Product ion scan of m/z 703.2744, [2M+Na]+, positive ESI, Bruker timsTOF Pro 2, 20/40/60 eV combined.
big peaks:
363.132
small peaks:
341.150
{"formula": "C19H20N2O4", "fragments": "363.132 C19H20N2NaO4+"}
